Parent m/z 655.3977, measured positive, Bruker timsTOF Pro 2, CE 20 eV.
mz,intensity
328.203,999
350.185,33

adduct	[2M+H]+
formula	C19H25N3O2
precursor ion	C38H51N6O4+
fragments	328.203 C19H26N3O2+
